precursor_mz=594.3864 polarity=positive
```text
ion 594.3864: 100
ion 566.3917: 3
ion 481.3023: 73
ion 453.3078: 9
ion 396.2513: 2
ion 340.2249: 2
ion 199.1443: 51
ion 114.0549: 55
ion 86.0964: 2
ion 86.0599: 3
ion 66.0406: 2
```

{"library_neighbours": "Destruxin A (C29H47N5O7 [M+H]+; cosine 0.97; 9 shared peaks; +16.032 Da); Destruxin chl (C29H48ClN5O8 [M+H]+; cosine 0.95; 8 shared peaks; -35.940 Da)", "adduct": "[M+H]+", "candidate_formulas": "C30H51N5O7 (+0.5 ppm), C31H47N9O3 (-1.8 ppm), C28H57Cl2N7S (+3.0 ppm), C35H57Cl2NO2 (+4.2 ppm), C26H53ClFN9OS (+4.2 ppm); 87 CHNOPSFCl formulas within 5 ppm", "formula": "C30H51N5O7", "groups": "lactone, lactam, pyrrolidine", "smiles": "CCC(C)C1NC(=O)C2CCCN2C(=O)C(CC(C)C)OC(=O)CCNC(=O)C(C)N(C)C(=O)C(C(C)C)N(C)C1=O", "name": "Destruxin B", "reported_from": "Metarhizium anisopliae, Alternaria brassicae", "instrument": "Orbitrap ID-X", "collision_energy": "NCE 20%"}
